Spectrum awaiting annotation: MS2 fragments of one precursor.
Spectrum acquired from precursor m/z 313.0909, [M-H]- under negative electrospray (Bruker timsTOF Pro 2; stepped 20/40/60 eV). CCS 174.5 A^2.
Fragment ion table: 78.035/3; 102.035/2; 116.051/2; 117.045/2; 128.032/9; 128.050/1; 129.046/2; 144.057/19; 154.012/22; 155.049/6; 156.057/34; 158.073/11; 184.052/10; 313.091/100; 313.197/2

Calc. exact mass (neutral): 314.0979
Report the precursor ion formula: C16H11F2N4O-
Major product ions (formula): 184.052 C10H6N3O-; 158.073 C9H8N3-; 154.012 C7H2F2NO-; 144.057 C8H6N3-; 128.032 C6H4F2N-; 78.035 C5H4N-
Identify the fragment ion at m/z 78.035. C5H4N-
Loss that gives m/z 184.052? C6H5F2N
Which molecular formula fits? C16H12F2N4O
Sum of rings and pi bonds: 12
Functional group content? amide, benzene ring, pyridine, pyrazole, aryl fluoride
What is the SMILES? O=C(Cn1nccc1-c1ccncc1)Nc1ccc(F)c(F)c1
